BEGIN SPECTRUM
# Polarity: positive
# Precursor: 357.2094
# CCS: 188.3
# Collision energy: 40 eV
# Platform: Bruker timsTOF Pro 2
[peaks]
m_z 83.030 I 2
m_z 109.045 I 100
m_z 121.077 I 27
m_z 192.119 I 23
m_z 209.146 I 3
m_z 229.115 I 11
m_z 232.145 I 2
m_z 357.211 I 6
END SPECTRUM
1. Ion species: [M+H]+
2. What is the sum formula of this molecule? C20H25FN4O
3. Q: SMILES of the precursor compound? c1cc(CN2CCC(NC(=O)C3CCCc4[nH]ncc43)CC2)ccc1F
